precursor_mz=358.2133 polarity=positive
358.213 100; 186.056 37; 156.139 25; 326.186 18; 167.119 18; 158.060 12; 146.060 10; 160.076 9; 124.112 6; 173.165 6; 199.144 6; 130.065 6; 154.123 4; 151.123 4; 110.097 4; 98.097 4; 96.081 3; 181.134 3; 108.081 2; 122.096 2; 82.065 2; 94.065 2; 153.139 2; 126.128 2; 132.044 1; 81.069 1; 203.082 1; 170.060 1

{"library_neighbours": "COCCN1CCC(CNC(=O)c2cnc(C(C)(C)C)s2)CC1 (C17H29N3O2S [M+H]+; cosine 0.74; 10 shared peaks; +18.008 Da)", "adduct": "[M+H]+", "neutral_mass": "357.2052", "formula": "C20H27N3O3", "neutral_losses": "CH4O (methanol) to 326.186", "smiles": "COCCN1CCC(CNC(=O)Cn2ccc(=O)c3ccccc32)CC1", "name": "N-{[1-(2-methoxyethyl)piperidin-4-yl]methyl}-2-(4-oxo-1,4-dihydroquinolin-1-yl)acetamide", "instrument": "Bruker timsTOF Pro 2", "collision_energy": "20/40/60 eV combined", "ccs": "175.6"}
